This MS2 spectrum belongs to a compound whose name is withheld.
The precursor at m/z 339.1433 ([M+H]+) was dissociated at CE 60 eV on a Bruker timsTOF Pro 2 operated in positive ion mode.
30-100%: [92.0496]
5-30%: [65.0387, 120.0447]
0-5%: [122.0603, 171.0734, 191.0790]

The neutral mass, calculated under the [M+H]+ assumption, is 339.1433 - 1.0073 = 338.1360 Da.
Accurate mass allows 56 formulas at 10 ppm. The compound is C16H17F3N4O (+1.7 ppm, 9 rings plus double bonds).
Fragment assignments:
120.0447 C7H6NO+, loss of C9H12F3N3
92.0496 C6H6N+, loss of C10H12F3N3O
65.0387 C5H5+, loss of C11H13F3N4O
Substructures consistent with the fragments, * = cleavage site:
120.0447 *C(=O)c1cccnc1C
92.0496 *c1cccnc1C
Compound: Cc1ncccc1C(=O)N1CCCC(c2ncc(C(F)(F)F)[nH]2)C1; Formula: C16H17F3N4O
